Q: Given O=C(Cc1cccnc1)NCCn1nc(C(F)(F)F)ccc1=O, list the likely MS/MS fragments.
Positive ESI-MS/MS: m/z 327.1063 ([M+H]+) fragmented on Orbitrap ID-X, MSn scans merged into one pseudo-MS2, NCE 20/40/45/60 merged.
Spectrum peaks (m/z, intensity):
+++ over 30%: 191.0426 [C7H6F3N2O+] / 327.1062 [C14H14F3N4O2+] / 120.0443 [C7H6NO+] / 92.0493 [C6H6N+] / 165.0269 [C5H4F3N2O+] / 65.0385 / 163.0865 [C9H11N2O+]. ++ 5 to 30%: 97.0083 / 145.0207 [C5H3F2N2O+] / 69.0134 / 68.9946 [CF3+]. + up to 5%: 117.0145.
